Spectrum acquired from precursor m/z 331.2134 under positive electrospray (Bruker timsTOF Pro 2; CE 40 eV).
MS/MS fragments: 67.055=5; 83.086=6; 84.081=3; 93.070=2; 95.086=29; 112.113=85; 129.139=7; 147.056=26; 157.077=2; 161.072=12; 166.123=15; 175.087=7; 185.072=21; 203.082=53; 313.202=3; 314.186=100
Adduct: [M+H]+
Precursor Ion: C18H27N4O2+
Fragments: 314.186 C18H24N3O2+, 203.082 C11H11N2O2+, 112.113 C7H14N+
Formula: C18H26N4O2
Groups: amide, primary amine, benzene ring, piperidine, imidazole
Smiles: N1(C(=O)CCCc2ccc3[nH]c(=O)[nH]c3c2)CCCC(C)C1CN
